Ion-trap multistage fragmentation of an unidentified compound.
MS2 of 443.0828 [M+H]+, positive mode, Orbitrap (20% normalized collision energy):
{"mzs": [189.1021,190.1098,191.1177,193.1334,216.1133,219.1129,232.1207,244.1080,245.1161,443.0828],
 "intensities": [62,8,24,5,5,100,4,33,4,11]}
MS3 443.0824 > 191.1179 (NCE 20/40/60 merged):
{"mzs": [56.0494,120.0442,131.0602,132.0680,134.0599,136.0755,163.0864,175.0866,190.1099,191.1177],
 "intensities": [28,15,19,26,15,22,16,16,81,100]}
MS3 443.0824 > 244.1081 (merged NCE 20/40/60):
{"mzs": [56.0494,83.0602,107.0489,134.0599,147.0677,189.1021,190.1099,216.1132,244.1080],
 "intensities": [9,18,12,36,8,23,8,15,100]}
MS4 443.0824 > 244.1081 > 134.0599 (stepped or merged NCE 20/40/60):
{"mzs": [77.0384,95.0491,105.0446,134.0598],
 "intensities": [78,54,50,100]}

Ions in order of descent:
C19H20BrN6O2+ -(C8H5BrN4O)-> C11H15N2O+
1. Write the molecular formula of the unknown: C19H19BrN6O2
2. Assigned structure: c1cccc(OC)c1N1CCN(C(=O)c2nnn(-c3ccc(Br)cc3)n2)CC1
